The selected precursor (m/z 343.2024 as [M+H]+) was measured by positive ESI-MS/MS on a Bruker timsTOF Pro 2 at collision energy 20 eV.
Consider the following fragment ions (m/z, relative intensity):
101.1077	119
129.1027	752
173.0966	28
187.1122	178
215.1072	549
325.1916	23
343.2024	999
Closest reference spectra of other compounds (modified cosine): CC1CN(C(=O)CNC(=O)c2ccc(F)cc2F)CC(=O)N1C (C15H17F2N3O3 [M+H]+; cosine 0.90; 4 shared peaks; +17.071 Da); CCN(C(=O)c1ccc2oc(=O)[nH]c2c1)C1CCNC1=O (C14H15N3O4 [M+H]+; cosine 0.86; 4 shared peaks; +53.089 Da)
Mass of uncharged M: 342.1943
Neutral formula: C20H26N2O3
Which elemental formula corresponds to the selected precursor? C20H27N2O3+
Give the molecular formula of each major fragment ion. 215.1072 C14H15O2+; 187.1122 C13H15O+; 129.1027 C6H13N2O+
Compound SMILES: Cc1cc2c(cc1C)C1(CCO2)CC1C(=O)N1CCCN(C)C(=O)C1
